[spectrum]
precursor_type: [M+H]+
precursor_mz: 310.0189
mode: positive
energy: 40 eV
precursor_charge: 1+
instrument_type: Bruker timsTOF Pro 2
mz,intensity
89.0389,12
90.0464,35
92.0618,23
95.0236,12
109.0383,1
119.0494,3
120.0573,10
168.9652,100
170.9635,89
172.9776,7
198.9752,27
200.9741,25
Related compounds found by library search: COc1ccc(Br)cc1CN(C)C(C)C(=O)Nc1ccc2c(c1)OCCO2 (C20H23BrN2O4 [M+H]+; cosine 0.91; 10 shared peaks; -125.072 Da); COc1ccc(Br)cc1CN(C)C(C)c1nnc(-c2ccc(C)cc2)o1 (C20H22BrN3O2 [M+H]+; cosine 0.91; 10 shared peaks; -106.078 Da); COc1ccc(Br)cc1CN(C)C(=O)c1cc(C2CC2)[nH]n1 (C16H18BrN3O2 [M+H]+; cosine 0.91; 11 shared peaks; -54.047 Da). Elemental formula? C12H12BrN3O2. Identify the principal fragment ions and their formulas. 198.9752 C8H8BrO+, 168.9652 C7H6Br+, 95.0236 C4H3N2O+, 92.0618 C7H8+, 90.0464 C7H6+. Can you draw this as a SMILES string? COc1ccc(Br)cc1CNC(=O)c1cc[nH]n1.
